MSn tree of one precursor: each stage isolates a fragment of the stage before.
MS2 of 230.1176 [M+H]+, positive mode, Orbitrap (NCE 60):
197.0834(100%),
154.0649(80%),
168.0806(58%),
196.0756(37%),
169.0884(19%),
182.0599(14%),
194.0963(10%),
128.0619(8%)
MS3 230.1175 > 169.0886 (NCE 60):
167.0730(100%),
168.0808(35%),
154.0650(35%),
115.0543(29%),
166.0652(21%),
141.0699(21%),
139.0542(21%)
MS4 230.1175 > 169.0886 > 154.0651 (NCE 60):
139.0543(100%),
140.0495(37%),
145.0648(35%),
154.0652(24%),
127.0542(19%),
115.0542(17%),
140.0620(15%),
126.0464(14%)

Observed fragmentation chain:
C14H16NO2+ -(C2H5O2)-> C12H11N+ -(CH3)-> C11H8N+
formula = C14H15NO2
smiles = Cc1ccc(-n2c(C)ccc2C)c(C(=O)O)c1
name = 2-(2,5-dimethyl-1H-pyrrol-1-yl)-5-methylbenzoic acid
